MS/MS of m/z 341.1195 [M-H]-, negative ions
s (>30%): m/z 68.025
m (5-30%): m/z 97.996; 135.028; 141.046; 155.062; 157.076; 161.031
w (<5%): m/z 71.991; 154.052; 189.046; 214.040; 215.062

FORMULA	C16H18N6OS
FRAGMENTS	161.031 C9H7NS-; 97.996 C3H2N2S-; 68.025 C2H2N3-
SMILES	O=C(Nc1ncc(-c2ccccc2C)s1)NC(C)Cn1cncn1
NAME	1-[5-(2-methylphenyl)-1,3-thiazol-2-yl]-3-[1-(1H-1,2,4-triazol-1-yl)propan-2-yl]urea
INSTRUMENT	Bruker timsTOF Pro 2
COLLISION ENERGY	60 eV
CCS	187.0
